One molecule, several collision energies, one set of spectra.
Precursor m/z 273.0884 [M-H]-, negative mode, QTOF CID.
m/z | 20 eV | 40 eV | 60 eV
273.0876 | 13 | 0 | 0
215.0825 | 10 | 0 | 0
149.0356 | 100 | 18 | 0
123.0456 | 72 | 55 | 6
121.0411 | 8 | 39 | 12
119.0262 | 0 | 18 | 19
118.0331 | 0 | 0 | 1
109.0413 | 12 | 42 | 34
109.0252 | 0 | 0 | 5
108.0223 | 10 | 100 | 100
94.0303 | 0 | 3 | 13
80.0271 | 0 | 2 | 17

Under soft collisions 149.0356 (C7H5N2O2-) leads; under hard collisions 108.0223 (C6H4O2-) leads.
Q: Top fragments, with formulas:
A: 215.0825 C12H11N2O2-; 149.0356 C7H5N2O2-; 123.0456 C7H7O2-; 121.0411 C6H5N2O-; 119.0262 C6H3N2O-; 109.0413 C5H5N2O-; 108.0223 C6H4O2-; 94.0303 C5H4NO-
Q: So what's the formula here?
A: C14H14N2O4
Q: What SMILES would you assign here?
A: COc1cccc(OCC(=O)Nc2cccnc2O)c1
